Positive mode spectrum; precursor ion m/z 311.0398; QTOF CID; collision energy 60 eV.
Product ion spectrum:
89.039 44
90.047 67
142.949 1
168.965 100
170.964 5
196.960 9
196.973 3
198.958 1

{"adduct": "[M+H]+", "neutral_mass": "310.0317", "precursor_ion": "C13H16BrN2O2+", "formula": "C13H15BrN2O2", "groups": "amide, benzene ring, pyrrolidine, aryl bromide", "smiles": "Cc1cc(Br)cc(C(=O)N2CCC(C(N)=O)C2)c1"}
